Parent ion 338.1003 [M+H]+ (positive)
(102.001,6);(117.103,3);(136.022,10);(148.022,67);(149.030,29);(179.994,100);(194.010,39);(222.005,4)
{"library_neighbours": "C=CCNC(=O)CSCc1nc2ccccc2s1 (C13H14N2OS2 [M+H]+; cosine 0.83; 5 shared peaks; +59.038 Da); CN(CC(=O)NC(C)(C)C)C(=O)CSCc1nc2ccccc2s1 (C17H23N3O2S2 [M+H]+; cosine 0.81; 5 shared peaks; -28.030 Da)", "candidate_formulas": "C17H14F3NO3 (+1.3 ppm), C15H19N3O2S2 (+3.4 ppm), C19H15NO5 (-5.9 ppm), C10H20ClN7S2 (+6.0 ppm), C10H19F4N3OS2 (+7.3 ppm); 82 CHNOPSFCl formulas within 10 ppm", "formula": "C15H19N3O2S2", "precursor_ion": "C15H20N3O2S2+", "fragments": "194.010 C9H8NS2+, 179.994 C8H6NS2+, 149.030 C8H7NS+, 148.022 C8H6NS+, 136.022 C7H6NS+", "smiles": "CC(C)NC(=O)CNC(=O)CSCc1nc2ccccc2s1", "name": "2-{[(1,3-benzothiazol-2-yl)methyl]sulfanyl}-N-{[(propan-2-yl)carbamoyl]methyl}acetamide", "instrument": "Bruker timsTOF Pro 2", "collision_energy": "40 eV"}
